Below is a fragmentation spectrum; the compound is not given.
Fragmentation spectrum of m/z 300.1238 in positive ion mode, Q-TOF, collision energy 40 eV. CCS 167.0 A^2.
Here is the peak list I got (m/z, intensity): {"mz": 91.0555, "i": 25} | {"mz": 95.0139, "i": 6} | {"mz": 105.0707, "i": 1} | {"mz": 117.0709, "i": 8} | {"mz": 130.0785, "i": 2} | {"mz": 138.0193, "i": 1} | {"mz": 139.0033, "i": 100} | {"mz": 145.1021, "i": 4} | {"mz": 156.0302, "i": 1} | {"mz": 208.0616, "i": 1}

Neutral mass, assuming [M+H]+: 300.1238 - 1.0073 = 299.1165 Da.
Accurate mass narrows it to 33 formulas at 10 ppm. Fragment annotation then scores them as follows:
C14H18FNO5 -1.3 ppm, 100%
C17H17NO4 +2.6 ppm, 100%
C11H19F2NO6 -5.1 ppm, 100%
Result: C17H17NO4 (+2.6 ppm, RDBE 10). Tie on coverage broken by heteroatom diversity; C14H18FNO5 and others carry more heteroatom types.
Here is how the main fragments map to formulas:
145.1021 C11H13+, loss of C6H5NO4
139.0033 C6H3O4+, loss of C11H15N
117.0709 C9H9+, loss of C8H9NO4
95.0139 C5H3O2+, loss of C12H15NO2
91.0555 C7H7+, loss of C10H11NO4; benzyl/tropylium
Fragment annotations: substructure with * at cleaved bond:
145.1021 *CCCC(*)Cc1ccccc1
139.0033 *C(=O)c1ccc(C(=O)O)o1
117.0709 *CC(*)Cc1ccccc1
91.0555 *Cc1ccccc1
The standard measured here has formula C17H17NO4 and structure C1CC(Cc2ccccc2)N(C(=O)c2ccc(C(=O)O)o2)C1.
